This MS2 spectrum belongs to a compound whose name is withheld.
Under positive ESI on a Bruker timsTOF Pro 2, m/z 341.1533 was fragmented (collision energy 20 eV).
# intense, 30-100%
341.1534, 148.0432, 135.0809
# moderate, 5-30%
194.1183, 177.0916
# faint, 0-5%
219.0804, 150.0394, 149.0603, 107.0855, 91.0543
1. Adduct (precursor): [M+H]+
2. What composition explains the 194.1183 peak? C11H16NO2+
3. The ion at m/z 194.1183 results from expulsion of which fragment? C5H9NO2S
4. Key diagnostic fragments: 91.0543 = benzyl/tropylium
5. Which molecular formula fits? C16H24N2O4S
6. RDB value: 6
7. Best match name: N-[(2-ethoxyphenyl)methyl]-2-(4-methyl-1,1-dioxo-1lambda6-thiomorpholin-3-yl)acetamide
8. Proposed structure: S1(=O)(=O)CCN(C)C(CC(=O)NCc2ccccc2OCC)C1
